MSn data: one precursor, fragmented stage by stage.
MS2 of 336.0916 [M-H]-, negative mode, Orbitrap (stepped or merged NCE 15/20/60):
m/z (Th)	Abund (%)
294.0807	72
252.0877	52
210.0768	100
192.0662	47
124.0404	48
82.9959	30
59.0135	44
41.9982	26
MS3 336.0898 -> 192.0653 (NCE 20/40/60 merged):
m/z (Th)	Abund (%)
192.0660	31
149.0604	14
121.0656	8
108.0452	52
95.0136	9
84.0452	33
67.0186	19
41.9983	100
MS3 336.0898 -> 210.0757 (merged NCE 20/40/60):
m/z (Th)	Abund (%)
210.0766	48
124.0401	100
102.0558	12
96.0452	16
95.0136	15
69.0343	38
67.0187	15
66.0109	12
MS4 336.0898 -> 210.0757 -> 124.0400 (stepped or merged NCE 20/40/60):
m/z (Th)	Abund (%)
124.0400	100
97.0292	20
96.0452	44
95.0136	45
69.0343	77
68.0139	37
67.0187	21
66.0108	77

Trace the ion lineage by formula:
C16H18NO5S- -(C6H8O2S)-> C10H10NO3-
C16H18NO5S- -(C6H6OS)-> C10H12NO4- -(C4H6O2)-> C6H6NO2-
Empirical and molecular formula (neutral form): C16H19NO5S
Structure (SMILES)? CC(=O)OC(C)(C)C(=O)NCC(O)(c1ccco1)c1cccs1
